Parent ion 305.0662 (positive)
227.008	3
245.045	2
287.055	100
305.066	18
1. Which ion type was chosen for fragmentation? [M+H-H2O]+
2. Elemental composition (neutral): C15H14O8
3. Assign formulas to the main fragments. 287.055 C15H11O6+
4. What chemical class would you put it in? 1-benzopyrans
5. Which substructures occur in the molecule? ester, phenol, alcohol, methoxy, benzene ring
6. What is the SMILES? COC(=O)c1c(O)c(O)cc2oc3c(c(=O)c12)COC(C)(O)C3
7. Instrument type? Orbitrap ID-X
8. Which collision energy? NCE 15%
